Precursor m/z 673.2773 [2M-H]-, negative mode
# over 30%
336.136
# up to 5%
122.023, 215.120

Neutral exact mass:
337.1426
Composition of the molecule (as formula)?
C19H19N3O3
Annotated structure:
Cc1cccc2nc(C3CCN(C(=O)c4ccc(O)cn4)CC3)oc12
Which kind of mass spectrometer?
Bruker timsTOF Pro 2
Collision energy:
60 eV
Collision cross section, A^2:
268.2
